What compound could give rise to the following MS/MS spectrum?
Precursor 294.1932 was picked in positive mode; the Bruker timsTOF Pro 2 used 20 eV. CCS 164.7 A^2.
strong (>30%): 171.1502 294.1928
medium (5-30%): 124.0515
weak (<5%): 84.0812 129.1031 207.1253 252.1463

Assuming [M+H]+, what neutral mass results? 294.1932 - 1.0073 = 293.1859 Da.
Candidates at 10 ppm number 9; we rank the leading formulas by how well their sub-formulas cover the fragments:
C11H24FN5O3 -1.3 ppm, 100%
C14H23N5O2 +2.6 ppm, 100%
C12H28N3O3P -3.1 ppm, 100%
C13H28ClN3O2 -3.7 ppm, 100%
Tied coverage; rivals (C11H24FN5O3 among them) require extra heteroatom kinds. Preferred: C14H23N5O2, +2.6 ppm, RDBE 6.
The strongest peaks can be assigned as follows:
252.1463 C11H18N5O2+, loss of C3H6
207.1253 C10H15N4O+, loss of morpholine (C4H9NO)
171.1502 C9H19N2O+, loss of C5H5N3O
124.0515 C5H6N3O+, loss of C9H18N2O
84.0812 C5H10N+, loss of C9H14N4O2
Fragment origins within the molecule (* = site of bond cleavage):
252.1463 *C(CN(*)C(=O)Cc1nc(C)n[nH]1)N1CCOCC1
207.1253 *C1CN(C(=O)Cc2nc(C)n[nH]2)CC1C
171.1502 *N1CC(C)C(N2CCOCC2)C1
124.0515 *C(=O)Cc1nc(C)n[nH]1
The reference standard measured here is 2-(3-methyl-1H-1,2,4-triazol-5-yl)-1-[3-methyl-4-(morpholin-4-yl)pyrrolidin-1-yl]ethan-1-one, C14H23N5O2, Cc1n[nH]c(CC(=O)N2CC(C)C(N3CCOCC3)C2)n1.
